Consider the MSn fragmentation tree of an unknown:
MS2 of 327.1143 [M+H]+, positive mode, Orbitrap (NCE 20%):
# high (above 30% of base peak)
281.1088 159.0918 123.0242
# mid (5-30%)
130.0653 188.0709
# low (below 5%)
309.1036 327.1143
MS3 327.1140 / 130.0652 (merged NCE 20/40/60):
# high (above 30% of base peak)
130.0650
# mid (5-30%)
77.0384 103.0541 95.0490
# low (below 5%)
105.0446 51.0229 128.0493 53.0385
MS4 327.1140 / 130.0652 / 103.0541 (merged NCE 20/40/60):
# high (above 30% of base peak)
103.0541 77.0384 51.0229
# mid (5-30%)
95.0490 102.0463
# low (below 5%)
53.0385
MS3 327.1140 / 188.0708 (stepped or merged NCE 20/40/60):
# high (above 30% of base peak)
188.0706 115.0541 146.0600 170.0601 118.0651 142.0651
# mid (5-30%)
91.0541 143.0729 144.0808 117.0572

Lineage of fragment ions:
C18H16FN2O3+, minus C9H8FNO3 gives C9H8N+, minus CHN gives C8H7+
C18H16FN2O3+, minus C7H6FNO gives C11H10NO2+
formula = C18H15FN2O3
class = Benzene and substituted derivatives / Benzoic acids and derivatives
smiles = [nH]1cc(CC(NC(=O)c2ccc(F)cc2)C(=O)O)c2ccccc12
